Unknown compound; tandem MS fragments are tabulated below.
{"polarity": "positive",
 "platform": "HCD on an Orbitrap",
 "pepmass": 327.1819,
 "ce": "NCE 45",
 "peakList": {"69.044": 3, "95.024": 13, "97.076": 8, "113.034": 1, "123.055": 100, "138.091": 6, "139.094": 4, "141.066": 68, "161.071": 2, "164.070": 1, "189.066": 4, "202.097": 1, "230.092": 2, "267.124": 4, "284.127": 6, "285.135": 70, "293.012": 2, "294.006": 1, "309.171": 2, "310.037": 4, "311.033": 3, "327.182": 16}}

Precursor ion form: [M+H]+. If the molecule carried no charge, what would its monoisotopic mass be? 326.1743. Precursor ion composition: C18H23N4O2+. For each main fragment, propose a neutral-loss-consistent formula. 285.135 C15H17N4O2+, 284.127 C15H16N4O2+, 267.124 C15H15N4O+, 189.066 C10H9N2O2+, 123.055 C6H7N2O+, 97.076 C5H9N2+, 95.024 C4H3N2O+. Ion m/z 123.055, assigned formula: C6H7N2O+. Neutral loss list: C3H6 (propene) to 285.135. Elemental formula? C18H22N4O2. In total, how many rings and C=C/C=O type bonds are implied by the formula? 10. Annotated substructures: amide, lactam, benzene ring, pyrazole. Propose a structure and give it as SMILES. CCCN1C(=O)CCc2cc(NC(=O)c3ccn(CC)n3)ccc21. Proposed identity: 1-ETHYL-N-(2-OXO-1-PROPYL-1,2,3,4-TETRAHYDROQUINOLIN-6-YL)-1H-PYRAZOLE-3-CARBOXAMIDE.
